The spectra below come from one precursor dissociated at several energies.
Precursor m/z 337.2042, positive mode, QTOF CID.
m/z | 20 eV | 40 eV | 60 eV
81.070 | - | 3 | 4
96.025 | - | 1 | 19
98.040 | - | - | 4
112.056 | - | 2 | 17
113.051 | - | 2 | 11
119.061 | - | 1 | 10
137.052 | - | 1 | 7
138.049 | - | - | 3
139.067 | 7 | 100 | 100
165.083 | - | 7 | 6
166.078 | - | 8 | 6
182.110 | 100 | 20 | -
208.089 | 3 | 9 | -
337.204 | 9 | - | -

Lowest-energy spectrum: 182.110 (C9H13FN3+) on top. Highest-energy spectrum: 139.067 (C7H8FN2+) on top.
Q: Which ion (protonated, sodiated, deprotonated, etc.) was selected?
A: [M+H]+
Q: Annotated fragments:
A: 182.110 C9H13FN3+; 139.067 C7H8FN2+; 119.061 C7H7N2+; 113.051 C5H6FN2+; 96.025 C5H3FN+
Q: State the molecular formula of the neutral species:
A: C17H25FN4O2
Q: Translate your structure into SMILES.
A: COC1CCCCC1NC(=O)N1CCN(c2ncccc2F)CC1
